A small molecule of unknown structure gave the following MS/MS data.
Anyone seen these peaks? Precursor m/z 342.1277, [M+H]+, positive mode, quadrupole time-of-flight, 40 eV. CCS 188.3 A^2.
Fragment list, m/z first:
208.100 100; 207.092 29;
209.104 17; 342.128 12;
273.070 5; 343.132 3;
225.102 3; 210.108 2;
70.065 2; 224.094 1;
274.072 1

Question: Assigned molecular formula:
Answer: C18H19N3O2S
Question: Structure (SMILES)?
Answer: Cc1ccc2nc(-c3cccc(S(=O)(=O)N4CCCC4)c3)cn2c1
